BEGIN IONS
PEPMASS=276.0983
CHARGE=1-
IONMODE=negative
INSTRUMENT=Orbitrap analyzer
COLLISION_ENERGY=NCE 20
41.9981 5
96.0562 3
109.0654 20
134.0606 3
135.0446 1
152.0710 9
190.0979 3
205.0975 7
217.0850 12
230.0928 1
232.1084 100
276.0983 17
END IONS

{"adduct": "[M-H]-", "formula": "C13H15N3O4", "groups": "carboxylic acid, amide, furan, pyrazole", "name": "2-[4-(2,4,5-trimethylfuran-3-amido)-1H-pyrazol-1-yl]acetic acid", "smiles": "Cc1oc(C)c(C(=O)Nc2cnn(CC(=O)O)c2)c1C"}
